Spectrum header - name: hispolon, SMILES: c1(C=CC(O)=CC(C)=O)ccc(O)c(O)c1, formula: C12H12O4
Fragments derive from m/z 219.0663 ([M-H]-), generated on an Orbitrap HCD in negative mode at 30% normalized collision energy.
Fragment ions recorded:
135.0452 100 C8H7O2-
161.0247 17
177.0561 10 C10H9O3-
219.0669 6 C12H11O4-
